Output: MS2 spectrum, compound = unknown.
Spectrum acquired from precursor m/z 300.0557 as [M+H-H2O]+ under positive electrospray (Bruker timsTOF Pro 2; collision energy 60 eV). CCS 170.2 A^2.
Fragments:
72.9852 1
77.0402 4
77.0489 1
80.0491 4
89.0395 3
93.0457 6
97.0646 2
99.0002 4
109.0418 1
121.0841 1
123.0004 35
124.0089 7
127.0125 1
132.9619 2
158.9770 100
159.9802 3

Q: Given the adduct [M+H-H2O]+, what is the neutral mass? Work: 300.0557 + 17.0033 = 317.0590 Da.
Formula: C14H17Cl2NO3, +1.4 ppm, RDBE 6 (one of 68 candidates at 10 ppm).
Proposed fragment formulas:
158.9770 C7H5Cl2+, loss of C7H11NO2
124.0089 C7H5Cl+, loss of C7H11ClNO2
123.0004 C7H4Cl+, loss of C7H12ClNO2
80.0491 C5H6N+, loss of C9H10Cl2O2
77.0402 C6H5+, loss of C8H11Cl2NO2; phenyl
Verdict: O=C(Cc1cc(Cl)ccc1Cl)NCC1(O)CCOCC1 (formula C14H17Cl2NO3).
